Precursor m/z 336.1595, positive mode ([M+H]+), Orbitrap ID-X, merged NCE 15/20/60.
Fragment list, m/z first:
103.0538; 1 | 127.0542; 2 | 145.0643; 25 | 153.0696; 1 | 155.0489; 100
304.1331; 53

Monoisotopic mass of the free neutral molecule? 335.1521
Precursor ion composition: C21H22NO3+
Which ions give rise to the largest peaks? 304.1331 C20H18NO2+, 155.0489 C11H7O+, 145.0643 C10H9O+
What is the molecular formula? C21H21NO3
Functional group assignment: amide; methoxy; benzene ring
Output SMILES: COc1cccc(C(CNC(=O)c2cccc3ccccc23)OC)c1
